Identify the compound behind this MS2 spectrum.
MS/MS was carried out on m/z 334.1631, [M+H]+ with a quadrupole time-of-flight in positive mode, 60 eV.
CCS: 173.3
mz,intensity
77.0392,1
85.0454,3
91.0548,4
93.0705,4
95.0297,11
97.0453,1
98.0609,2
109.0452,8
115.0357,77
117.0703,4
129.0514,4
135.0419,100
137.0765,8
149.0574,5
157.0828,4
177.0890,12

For [M+H]+ the neutral molecule weighs 334.1631 - 1.0073 = 333.1558.
40 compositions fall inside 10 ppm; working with C16H22F3NO3 (+1.9 ppm; RDBE 5).
Annotated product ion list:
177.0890 C9H12F3+, loss of C7H11NO3
149.0574 C7H8F3+, loss of C9H15NO3
137.0765 C9H10F+, loss of C7H13F2NO3
135.0419 C6H6F3+, loss of C10H17NO3
115.0357 C6H5F2+, loss of C10H18FNO3
Putative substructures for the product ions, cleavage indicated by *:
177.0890 *C1C2CCC(CC2)C1C(F)(F)F
Result: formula C16H22F3NO3, SMILES C(=O)(NCC1(C(=O)OC)CC1)C1C2CCC(CC2)C1C(F)(F)F
